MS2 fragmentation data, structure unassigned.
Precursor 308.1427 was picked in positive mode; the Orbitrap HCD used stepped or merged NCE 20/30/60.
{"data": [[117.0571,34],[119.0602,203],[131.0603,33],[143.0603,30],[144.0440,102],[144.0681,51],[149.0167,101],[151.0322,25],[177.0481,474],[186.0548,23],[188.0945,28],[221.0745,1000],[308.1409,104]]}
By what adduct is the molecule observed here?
[M+H]+
Composition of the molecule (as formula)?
C15H21N3O2S
Which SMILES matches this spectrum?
CCCC(=O)NC(=S)Nc1ccccc1N1CCOCC1
Name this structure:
N-butyryl-N'-(2-morpholin-4-ylphenyl)thiourea
